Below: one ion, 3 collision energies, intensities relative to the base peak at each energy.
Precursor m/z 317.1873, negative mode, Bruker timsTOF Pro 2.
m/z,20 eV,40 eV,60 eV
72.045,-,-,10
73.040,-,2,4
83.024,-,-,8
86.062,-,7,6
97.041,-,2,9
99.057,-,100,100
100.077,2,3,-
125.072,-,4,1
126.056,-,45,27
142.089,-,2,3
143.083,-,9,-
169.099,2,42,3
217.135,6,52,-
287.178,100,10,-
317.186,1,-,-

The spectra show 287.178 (C17H23N2O2-) as the strongest signal at low energy, with 99.057 (C4H7N2O-) taking its place at high energy.
Ion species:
[M-H]-
Annotated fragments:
287.178 C17H23N2O2-, 217.135 C13H17N2O-, 169.099 C8H13N2O2-, 126.056 C6H8NO2-, 99.057 C4H7N2O-, 72.045 C3H6NO-
Based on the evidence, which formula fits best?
C18H26N2O3
Top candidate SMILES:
Cc1ccccc1C1CC(NC(=O)C(CO)NC(=O)C(C)C)C1
